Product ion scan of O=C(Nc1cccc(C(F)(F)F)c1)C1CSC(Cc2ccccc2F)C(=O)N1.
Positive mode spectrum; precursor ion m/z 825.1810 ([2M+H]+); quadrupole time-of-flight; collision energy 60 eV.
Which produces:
196.0593 100 C10H11FNS+
216.0644 8
153.0167 5 C8H6FS+
138.0747 5
179.0316 4
140.0730 4
217.0631 3
167.0316 3
CCS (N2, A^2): 262.4
